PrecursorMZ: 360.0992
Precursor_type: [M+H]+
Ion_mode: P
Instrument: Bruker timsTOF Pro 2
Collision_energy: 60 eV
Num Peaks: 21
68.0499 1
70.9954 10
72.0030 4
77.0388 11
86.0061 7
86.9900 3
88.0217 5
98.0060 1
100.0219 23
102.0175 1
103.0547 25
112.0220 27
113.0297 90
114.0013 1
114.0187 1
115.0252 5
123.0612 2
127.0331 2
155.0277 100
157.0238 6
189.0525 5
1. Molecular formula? C15H16F3N3O2S
2. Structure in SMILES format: Cc1ncc(CNC(=O)NC(C)c2ccc(OC(F)(F)F)cc2)s1
